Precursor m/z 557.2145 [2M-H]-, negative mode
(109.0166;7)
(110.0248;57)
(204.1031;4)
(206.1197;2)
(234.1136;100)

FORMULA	C14H17NO5
FRAGMENTS	234.1136 C13H16NO3-; 204.1031 C12H14NO2-; 110.0248 C5H4NO2-; 109.0166 C5H3NO2-
SMILES	O=C(O)c1ccc(C(=O)NC2CCCC3OCCC23)o1
INSTRUMENT	Bruker timsTOF Pro 2
COLLISION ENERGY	60 eV
CCS	237.3
